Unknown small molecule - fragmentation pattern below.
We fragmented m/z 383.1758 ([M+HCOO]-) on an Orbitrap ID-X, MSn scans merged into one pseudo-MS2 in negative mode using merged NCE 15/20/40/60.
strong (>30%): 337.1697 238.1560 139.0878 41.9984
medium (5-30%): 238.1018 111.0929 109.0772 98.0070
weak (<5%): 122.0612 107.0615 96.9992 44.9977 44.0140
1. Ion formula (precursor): C17H27N4O4S-
2. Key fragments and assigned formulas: 337.1697 C16H25N4O2S-, 238.1560 C12H20N3O2-, 139.0878 C7H11N2O-, 109.0772 C6H9N2-, 41.9984 CNO-
3. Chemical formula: C16H26N4O2S
4. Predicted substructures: urea; piperidine; thiophene
5. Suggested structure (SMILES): CC(C)(C)NC(=O)N1CCC(CNC(=O)Nc2cccs2)CC1
